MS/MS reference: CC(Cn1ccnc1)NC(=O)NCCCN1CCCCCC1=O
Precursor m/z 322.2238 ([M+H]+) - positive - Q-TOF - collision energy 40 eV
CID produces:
98.0966[16]|126.0917[32]|154.1229[100]|197.1292[2]|254.1864[4]
